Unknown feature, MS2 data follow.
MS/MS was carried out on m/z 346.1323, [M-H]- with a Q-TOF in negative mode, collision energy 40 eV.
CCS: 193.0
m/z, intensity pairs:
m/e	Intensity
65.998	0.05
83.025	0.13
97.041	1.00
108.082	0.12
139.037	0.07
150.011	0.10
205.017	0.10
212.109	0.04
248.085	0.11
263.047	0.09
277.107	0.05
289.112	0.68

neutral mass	347.1401
precursor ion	C18H21ClN3O2-
fragments	263.047 C12H10ClN3O2-; 248.085 C14H15ClNO-; 150.011 C8H5ClN-; 139.037 C5H5N3O2-; 108.082 C7H10N-; 97.041 C4H5N2O-; 83.025 C3H3N2O-; 65.998 C3NO-
formula	C18H22ClN3O2
rdbe	9
groups	amide; benzene ring; aryl chloride
smiles	Cc1nnc(CC(=O)NC(c2cccc(Cl)c2)C2CCCCC2)o1
